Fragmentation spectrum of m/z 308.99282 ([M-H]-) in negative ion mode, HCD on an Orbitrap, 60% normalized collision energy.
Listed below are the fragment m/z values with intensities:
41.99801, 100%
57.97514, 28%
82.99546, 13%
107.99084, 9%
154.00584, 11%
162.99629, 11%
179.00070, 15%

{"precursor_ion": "C13H10ClN2OS2-", "fragments": "82.99546 C4H3S-, 57.97514 CNS-, 41.99801 CNO-", "diagnostic_ions": "41.99801 = cyanate", "formula": "C13H11ClN2OS2", "rdbe": "9", "smiles": "O=C(NC(=S)NCc1cccs1)c1ccc(Cl)cc1"}
